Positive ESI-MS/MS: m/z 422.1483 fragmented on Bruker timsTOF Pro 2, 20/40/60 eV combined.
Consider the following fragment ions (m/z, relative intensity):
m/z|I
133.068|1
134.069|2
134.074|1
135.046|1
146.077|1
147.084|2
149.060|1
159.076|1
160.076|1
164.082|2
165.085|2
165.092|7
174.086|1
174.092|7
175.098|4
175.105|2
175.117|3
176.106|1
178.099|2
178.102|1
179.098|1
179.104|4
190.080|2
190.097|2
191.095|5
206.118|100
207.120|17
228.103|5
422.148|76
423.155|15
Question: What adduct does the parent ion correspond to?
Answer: [M+Na]+
Question: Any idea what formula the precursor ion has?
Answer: C21H22FN3NaO4+
Question: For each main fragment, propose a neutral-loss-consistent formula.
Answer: 206.118 C12H16NO2+, 174.092 C11H12NO+
Question: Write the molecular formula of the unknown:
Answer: C21H22FN3O4
Question: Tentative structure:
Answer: COc1cc2c(cc1OC)CN(Cc1nc(COc3ccc(F)cc3)no1)CC2
